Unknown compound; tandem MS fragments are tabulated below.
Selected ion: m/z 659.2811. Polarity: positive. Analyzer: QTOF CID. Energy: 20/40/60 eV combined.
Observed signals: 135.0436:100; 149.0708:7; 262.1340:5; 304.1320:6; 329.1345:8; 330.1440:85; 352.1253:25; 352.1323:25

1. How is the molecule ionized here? [2M+H]+
2. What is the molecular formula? C17H19N3O4
3. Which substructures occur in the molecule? carboxylic acid; amide; methoxy; benzene ring; piperidine; pyrazole
4. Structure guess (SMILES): COc1ccccc1C(=O)N1CCCCC1c1[nH]ncc1C(=O)O
